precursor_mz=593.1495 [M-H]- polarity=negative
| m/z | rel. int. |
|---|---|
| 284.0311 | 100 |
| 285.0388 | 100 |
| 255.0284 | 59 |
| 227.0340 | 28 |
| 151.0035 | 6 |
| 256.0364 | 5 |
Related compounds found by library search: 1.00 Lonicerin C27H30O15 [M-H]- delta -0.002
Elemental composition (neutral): C27H30O15
Assign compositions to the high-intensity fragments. 285.0388 C15H9O6-; 284.0311 C15H8O6-; 256.0364 C14H8O5-; 255.0284 C14H7O5-; 151.0035 C7H3O4-
Instrument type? Orbitrap ID-X
CE: 60% (normalized)
